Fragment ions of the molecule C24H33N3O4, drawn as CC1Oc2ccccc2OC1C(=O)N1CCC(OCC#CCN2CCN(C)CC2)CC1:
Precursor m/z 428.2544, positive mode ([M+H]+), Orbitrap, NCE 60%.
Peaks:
**intense** 58.0648 [C3H8N+] 70.0647 [C4H8N+] 84.0804 [C5H10N+] 113.1068 [C6H13N2+] 149.0592 [C9H9O2+] 161.0706
**moderate** 133.0756 [C8H9N2+] 189.0655
